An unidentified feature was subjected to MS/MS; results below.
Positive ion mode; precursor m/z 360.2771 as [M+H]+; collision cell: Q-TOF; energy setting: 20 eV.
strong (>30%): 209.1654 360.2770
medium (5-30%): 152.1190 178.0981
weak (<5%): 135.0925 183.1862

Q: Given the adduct [M+H]+, what is the neutral mass? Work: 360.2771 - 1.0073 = 359.2698 Da.
9 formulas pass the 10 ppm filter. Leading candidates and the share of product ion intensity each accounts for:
C17H34FN5O2 +0.5 ppm, 89%
C18H38N3O2P -0.9 ppm, 92%
C20H33N5O +3.7 ppm, 100%
C20H33N5O is favoured by the fragmentation data (+3.7 ppm; RDBE 7).
Explained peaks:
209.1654 C12H21N2O+, loss of C8H13N3
178.0981 C9H12N3O+, loss of C11H22N2
152.1190 C8H14N3+, loss of C12H20N2O
135.0925 C8H11N2+, loss of C12H23N3O
Annotation: CN(C)c1ncccc1CNC(=O)NC1CCN(C2CCCCC2)CC1, C20H33N5O
